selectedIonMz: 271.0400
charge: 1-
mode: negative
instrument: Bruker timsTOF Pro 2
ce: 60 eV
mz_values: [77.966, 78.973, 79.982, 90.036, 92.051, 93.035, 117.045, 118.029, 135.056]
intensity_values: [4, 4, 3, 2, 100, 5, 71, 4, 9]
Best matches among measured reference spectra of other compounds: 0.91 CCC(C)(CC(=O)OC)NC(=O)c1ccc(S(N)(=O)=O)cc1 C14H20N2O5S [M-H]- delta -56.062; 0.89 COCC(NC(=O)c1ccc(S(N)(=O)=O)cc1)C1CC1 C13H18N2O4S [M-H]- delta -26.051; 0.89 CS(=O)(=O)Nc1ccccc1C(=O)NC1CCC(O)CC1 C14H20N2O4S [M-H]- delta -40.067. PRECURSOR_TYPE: [M-H]-. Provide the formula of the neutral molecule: C10H12N2O5S. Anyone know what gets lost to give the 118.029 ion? C3H7NO4S. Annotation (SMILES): NC(=O)c1ccc(S(=O)(=O)NCCC(=O)O)cc1.
